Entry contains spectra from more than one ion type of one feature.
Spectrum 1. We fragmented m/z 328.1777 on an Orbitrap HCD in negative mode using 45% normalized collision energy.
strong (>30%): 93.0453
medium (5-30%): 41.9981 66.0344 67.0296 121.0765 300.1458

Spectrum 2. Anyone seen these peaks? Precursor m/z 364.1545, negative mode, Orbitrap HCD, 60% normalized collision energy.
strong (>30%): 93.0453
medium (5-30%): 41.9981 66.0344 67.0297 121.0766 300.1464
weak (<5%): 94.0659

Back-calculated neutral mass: 329.1850 from 328.1777 as [M-H]-, 329.1851 from 364.1545 as [M+Cl]-.
What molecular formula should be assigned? C17H23N5O2. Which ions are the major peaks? from the [M+Cl]- precursor, 121.0766 C7H9N2-; 93.0453 C5H5N2-; 67.0297 C3H3N2-; 66.0344 C4H4N-; 41.9981 CNO-. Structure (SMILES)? O=C(NC1CC(Cn2cccn2)CC1O)c1[nH]ncc1C1CCC1.
